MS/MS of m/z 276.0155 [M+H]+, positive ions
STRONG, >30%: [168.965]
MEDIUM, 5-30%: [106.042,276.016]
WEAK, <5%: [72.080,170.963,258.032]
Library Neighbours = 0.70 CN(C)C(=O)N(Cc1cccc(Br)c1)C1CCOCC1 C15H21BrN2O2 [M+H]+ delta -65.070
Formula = C11H15BrClN
Class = Phenylmethylamines
Smiles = CCN(CCCl)Cc1ccccc1Br
Name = DSP 4
Instrument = Orbitrap ID-X
Collision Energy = 20% (normalized)
